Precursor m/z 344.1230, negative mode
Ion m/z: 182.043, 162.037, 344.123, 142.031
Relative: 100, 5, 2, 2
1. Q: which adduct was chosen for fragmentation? [M-H]-
2. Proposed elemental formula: C15H18F3N3O3
3. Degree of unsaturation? 7
4. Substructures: carboxylic acid, urea, pyridine, pyrrolidine, trifluoromethyl
5. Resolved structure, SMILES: Cc1cc(C)c(CNC(=O)N2CC(C(=O)O)C(C(F)(F)F)C2)cn1
6. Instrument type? Bruker timsTOF Pro 2
7. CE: 20 eV
8. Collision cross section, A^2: 175.1
